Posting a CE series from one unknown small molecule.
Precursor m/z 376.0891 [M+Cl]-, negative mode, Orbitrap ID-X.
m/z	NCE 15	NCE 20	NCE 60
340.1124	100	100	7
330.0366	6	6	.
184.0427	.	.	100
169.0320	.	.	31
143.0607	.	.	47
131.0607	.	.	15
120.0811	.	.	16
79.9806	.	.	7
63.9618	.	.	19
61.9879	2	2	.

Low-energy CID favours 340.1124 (C18H18N3O2S-), whereas high-energy CID favours 184.0427 (C8H10NO2S-).
Assign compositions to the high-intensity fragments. 340.1124 C18H18N3O2S-, 184.0427 C8H10NO2S-, 169.0320 C8H9O2S-, 143.0607 C9H7N2-, 131.0607 C8H7N2-, 63.9618 O2S-
What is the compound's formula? C18H19N3O2S
Which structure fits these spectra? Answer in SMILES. Cc1ccc(C)c(S(=O)(=O)N2CC(c3nc4ccccc4[nH]3)C2)c1
